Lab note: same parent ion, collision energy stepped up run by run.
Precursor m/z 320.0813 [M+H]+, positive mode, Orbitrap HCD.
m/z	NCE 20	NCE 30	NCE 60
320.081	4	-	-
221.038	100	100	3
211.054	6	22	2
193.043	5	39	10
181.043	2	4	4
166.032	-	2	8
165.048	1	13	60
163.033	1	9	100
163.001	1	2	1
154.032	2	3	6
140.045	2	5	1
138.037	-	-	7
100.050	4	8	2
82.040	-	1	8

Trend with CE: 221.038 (C10H9N2O2S+) dominant early, 163.033 (C8H7N2S+) dominant late.
Q: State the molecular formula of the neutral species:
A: C13H13N5O3S
Q: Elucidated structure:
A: Cc1noc(NC(=O)Cn2cnc3sc(C)c(C)c3c2=O)n1
Q: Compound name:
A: 2-{5,6-dimethyl-4-oxo-3H,4H-thieno[2,3-d]pyrimidin-3-yl}-N-(3-methyl-1,2,4-oxadiazol-5-yl)acetamide
